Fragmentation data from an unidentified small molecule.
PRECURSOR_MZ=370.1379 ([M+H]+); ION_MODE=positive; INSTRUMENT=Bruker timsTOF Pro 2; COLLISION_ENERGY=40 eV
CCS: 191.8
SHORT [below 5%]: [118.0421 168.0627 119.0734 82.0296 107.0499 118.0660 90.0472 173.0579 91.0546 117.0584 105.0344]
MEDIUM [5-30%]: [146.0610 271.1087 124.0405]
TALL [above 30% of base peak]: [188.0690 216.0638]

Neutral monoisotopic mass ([M+H]+): 370.1379 - 1.0073 = 369.1306 Da
Neutral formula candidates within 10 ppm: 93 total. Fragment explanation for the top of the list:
C12H16FN9O4 -0.8 ppm, 100%
C17H18F3N3O3 +1.6 ppm, 100%
C15H15N9O3 +2.3 ppm, 100%
The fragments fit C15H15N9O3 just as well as C17H18F3N3O3, but the true formula is C17H18F3N3O3 (+1.6 ppm, RDBE 9).
Interpretation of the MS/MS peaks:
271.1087 C15H15N2O3+, loss of C2H4F3N
216.0638 C10H9F3NO+, loss of C7H10N2O2
188.0690 C9H9F3N+, loss of C8H10N2O3
Substructures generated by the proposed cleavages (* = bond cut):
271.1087 *C(=O)c1ccc(CN(C)C(=O)c2c(C)noc2C)cc1
216.0638 *Cc1ccc(C(=O)NCC(F)(F)F)cc1
Result: N,3,5-trimethyl-N-({4-[(2,2,2-trifluoroethyl)carbamoyl]phenyl}methyl)-1,2-oxazole-4-carboxamide | C17H18F3N3O3 | Cc1noc(C)c1C(=O)N(C)Cc1ccc(C(=O)NCC(F)(F)F)cc1
